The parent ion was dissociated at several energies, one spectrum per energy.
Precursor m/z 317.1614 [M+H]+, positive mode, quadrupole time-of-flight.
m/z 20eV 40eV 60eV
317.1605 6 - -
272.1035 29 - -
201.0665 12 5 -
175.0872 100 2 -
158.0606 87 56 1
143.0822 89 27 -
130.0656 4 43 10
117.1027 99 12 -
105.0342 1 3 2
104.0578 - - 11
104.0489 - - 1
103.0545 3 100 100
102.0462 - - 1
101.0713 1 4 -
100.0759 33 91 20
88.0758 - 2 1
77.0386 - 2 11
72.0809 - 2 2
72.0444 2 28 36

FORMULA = C16H20N4O3
SMILES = CN(C)C(=O)CCNC(=O)NCc1coc(-c2ccccc2)n1
